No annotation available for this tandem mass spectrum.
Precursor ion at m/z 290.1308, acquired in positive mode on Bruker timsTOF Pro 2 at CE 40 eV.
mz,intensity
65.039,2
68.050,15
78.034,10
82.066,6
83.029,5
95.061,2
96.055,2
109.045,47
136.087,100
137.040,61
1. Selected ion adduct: [M+H]+
2. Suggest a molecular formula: C15H16FN3O2
3. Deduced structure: Cc1cc(F)cc(C(=O)OCc2nnc(C)n2C2CC2)c1
